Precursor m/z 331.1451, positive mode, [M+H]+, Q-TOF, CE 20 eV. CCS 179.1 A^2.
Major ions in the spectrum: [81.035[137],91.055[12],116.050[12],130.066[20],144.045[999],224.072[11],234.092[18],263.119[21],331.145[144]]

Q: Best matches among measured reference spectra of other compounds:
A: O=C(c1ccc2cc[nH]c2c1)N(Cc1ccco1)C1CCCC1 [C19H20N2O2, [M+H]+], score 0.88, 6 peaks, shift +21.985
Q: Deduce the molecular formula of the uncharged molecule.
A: C21H18N2O2
Q: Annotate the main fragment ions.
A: 144.045 C9H6NO+; 81.035 C5H5O+
Q: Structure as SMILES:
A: O=C(c1ccc2cc[nH]c2c1)N(Cc1ccccc1)Cc1ccco1
